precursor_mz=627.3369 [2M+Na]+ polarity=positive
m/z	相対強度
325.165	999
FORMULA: C16H22N4O2
INSTRUMENT: Bruker timsTOF Pro 2
COLLISION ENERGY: 40 eV
CCS: 243.4
